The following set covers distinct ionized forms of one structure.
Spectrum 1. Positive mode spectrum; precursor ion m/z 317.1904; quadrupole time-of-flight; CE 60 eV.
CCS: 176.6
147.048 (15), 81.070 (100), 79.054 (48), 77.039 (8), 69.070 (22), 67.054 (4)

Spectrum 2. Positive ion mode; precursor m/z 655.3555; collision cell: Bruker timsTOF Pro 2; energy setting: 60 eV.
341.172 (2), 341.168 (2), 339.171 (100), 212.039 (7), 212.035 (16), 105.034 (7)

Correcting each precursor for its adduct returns 316.1831 from 317.1904 as [M+H]+; 316.1831 from 655.3555 as [2M+Na]+.
FORMULA: C15H28N2O3S
FRAGMENTS: from the [2M+Na]+ precursor, 339.171 C15H28N2NaO3S+, 212.039 C9H10NO3S+
SMILES: CC(C)N(CC1CCC1)C(=O)NCC1CCS(=O)(=O)CC1
